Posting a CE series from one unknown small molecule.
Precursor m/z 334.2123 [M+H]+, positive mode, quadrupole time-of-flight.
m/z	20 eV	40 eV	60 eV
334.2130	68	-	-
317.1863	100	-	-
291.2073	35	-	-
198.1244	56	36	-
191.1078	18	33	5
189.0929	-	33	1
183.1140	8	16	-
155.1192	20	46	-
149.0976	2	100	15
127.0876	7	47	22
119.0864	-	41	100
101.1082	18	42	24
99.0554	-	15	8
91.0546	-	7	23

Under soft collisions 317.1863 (C18H25N2O3+) leads; under hard collisions 119.0864 (C9H11+) leads.
1. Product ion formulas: 317.1863 C18H25N2O3+, 291.2073 C17H27N2O2+, 198.1244 C9H16N3O2+, 191.1078 C12H15O2+, 189.0929 C12H13O2+, 183.1140 C9H15N2O2+, 155.1192 C8H15N2O+, 149.0976 C10H13O+
2. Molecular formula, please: C18H27N3O3
3. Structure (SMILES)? Cc1cc(C)c(C)c(OCCC(=O)N2CCCN(C(N)=O)CC2)c1
4. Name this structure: 4-[3-(2,3,5-trimethylphenoxy)propanoyl]-1,4-diazepane-1-carboxamide
